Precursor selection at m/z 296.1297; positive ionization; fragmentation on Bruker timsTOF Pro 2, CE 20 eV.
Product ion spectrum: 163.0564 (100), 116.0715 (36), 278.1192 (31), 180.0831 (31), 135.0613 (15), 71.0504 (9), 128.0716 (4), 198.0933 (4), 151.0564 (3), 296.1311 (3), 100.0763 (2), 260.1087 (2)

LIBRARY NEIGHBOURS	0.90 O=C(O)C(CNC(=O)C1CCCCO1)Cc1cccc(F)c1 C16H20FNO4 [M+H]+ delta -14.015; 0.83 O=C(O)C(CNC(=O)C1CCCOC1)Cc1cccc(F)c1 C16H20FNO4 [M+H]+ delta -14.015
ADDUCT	[M+H]+
FORMULA	C15H18FNO4
PRECURSOR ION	C15H19FNO4+
FRAGMENTS	278.1192 C15H17FNO3+; 198.0933 C10H13FNO2+; 180.0831 C10H11FNO+; 163.0564 C10H8FO+; 135.0613 C9H8F+; 128.0716 C6H10NO2+; 116.0715 C5H10NO2+; 71.0504 C4H7O+
SMILES	O=C(O)C(CNC(=O)C1CCCO1)Cc1cccc(F)c1
NAME	2-[(3-fluorophenyl)methyl]-3-[(oxolan-2-yl)formamido]propanoic acid
